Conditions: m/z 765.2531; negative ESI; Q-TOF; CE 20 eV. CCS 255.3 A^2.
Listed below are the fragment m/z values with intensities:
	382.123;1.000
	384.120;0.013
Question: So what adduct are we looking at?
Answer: [2M-H]-
Question: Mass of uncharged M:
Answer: 383.1304
Question: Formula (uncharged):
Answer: C20H21N3O3S
Question: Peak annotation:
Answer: 382.123 C20H20N3O3S-
